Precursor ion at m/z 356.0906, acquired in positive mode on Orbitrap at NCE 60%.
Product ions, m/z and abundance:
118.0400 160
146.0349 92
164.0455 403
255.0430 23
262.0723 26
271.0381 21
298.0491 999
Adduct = [M+H]+
Formula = C17H14ClN5O2
Smiles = O=c1c2cnc3nc(-c4ccc(Cl)cc4)nn3c2ccn1CCCO
